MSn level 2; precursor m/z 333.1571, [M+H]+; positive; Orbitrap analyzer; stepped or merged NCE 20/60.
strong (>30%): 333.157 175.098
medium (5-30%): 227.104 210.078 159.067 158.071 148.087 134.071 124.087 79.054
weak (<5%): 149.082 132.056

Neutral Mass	332.1498
Precursor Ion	C17H17N8+
Fragments	227.104 C11H11N6+, 210.078 C11H8N5+, 134.071 C7H8N3+, 132.056 C7H6N3+, 124.087 C6H10N3+
Formula	C17H16N8
Rdbe	14
Class	Organoheterocyclic compounds > Benzimidazoles
Groups	aniline nitrogen, benzene ring, imidazole, pyrazole, pyrimidine
Smiles	c1cc(Nc2cc(C3CC3)[nH]n2)nc(Nc2ccc3nc[nH]c3c2)n1
